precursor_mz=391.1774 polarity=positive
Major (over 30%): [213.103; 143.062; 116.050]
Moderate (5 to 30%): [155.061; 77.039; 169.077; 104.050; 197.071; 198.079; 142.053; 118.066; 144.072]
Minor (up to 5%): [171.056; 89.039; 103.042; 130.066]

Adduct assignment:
[M+H]+
Neutral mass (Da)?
390.1692
Candidate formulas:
C19H23FN4O4 (-0.5 ppm), C22H22N4O3 (+2.4 ppm), C21H26O7 (+5.8 ppm), C12H32ClN6O2PS (-8.3 ppm); 110 CHNOPSFCl formulas within 10 ppm
What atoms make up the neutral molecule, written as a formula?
C22H22N4O3
functional_groups:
amide, lactam, benzene ring, pyrazole
SMILES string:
n1c(C(=O)Nc2ccc3c(c2)NC(=O)C(C)O3)cc(C(C)C)n1-c1ccccc1
Which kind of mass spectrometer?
Bruker timsTOF Pro 2
Which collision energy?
60 eV
Collision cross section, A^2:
208.0
